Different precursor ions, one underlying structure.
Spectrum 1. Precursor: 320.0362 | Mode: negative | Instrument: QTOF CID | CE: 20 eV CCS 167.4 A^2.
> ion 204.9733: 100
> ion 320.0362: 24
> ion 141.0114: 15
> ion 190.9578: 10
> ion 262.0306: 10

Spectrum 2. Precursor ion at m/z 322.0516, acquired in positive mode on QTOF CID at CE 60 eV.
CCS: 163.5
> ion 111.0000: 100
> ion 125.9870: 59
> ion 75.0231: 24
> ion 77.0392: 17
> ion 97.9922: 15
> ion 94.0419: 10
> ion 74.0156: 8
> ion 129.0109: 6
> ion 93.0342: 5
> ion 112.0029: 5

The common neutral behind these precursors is 321.0435 from 320.0362 as [M-H]-; 321.0443 from 322.0516 as [M+H]+.
1. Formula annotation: C12H16ClNO5S
2. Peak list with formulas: from the [M-H]- precursor, 262.0306 C10H13ClNO3S-, 204.9733 C7H6ClO3S-, 190.9578 C6H4ClO3S-, 141.0114 C7H6ClO-
3. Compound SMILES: CCCN(CC(=O)O)S(=O)(=O)c1ccc(Cl)cc1OC
